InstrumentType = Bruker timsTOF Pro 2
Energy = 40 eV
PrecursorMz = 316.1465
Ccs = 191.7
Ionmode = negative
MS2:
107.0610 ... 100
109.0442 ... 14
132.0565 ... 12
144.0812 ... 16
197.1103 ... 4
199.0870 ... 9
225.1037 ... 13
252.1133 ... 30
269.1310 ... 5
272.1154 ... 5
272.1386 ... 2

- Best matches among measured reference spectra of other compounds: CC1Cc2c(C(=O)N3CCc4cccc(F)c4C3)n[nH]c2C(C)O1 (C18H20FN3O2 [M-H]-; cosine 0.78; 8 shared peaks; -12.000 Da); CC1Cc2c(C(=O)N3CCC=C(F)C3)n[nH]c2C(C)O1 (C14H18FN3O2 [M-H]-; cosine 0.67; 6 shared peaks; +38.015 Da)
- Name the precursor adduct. [M-H]-
- Elemental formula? C17H20FN3O2
- Exercise: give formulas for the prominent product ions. 252.1133 C15H14N3O-; 225.1037 C14H13N2O-; 132.0565 C7H6N3-; 109.0442 C7H6F-; 107.0610 C6H7N2-
- Total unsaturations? 9
- Elucidated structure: Cc1ccc(F)c(CNC(=O)c2n[nH]c3c2CC(C)OC3C)c1
